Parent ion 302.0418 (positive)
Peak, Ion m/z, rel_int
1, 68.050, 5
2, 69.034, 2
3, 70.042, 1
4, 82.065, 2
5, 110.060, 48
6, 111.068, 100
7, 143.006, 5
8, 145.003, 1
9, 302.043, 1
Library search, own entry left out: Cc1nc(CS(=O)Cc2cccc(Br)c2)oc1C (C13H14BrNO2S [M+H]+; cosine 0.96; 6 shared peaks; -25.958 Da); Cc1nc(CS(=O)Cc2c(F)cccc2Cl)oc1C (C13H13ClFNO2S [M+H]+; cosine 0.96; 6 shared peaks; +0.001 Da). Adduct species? [M+H]+. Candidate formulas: C13H13ClFNO2S (+1.9 ppm), C9H3F4N7O (+3.3 ppm), C10H11N3O6S (-7.7 ppm), C7H16N3O4PS2 (+8.4 ppm); 61 CHNOPSFCl formulas within 10 ppm. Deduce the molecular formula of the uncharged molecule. C13H13ClFNO2S. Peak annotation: 143.006 C7H5ClF+, 111.068 C6H9NO+, 110.060 C6H8NO+, 68.050 C4H6N+. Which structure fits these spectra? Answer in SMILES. c1(C)oc(CS(=O)Cc2ccc(F)cc2Cl)nc1C. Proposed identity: 2-{[(2-chloro-4-fluorophenyl)methanesulfinyl]methyl}-4,5-dimethyl-1,3-oxazole. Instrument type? Bruker timsTOF Pro 2. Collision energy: 20/40/60 eV combined. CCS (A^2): 154.9.
